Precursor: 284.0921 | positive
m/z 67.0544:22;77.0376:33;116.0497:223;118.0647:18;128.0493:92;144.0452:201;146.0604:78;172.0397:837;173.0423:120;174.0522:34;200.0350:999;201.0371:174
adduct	[M+H]+
formula	C16H13NO4
smiles	O=C(O)c1cccc(N2C(=O)C3C4C=CC(C4)C3C2=O)c1
instrument	Bruker timsTOF Pro 2
collision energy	40 eV
ccs	163.3
